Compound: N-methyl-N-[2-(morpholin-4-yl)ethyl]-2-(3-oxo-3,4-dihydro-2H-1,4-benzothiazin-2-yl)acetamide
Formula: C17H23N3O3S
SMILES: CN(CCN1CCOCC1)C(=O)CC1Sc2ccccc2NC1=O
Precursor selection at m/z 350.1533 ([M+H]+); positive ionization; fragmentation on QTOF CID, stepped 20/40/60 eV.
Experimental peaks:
<peaks>
99.069 2 C5H9NO+
100.076 21 C5H10NO+
109.011 2 C6H5S+
110.061 4 C6H8NO+
114.092 3 C6H12NO+
136.022 50 C7H6NS+
160.022 3 C9H6NS+
164.017 52 C8H6NOS+
188.017 10 C10H6NOS+
206.027 2 C10H8NO2S+
235.091 3 C12H15N2OS+
245.075 12 C13H13N2OS+
263.086 100 C13H15N2O2S+
350.154 54 C17H24N3O3S+
</peaks>
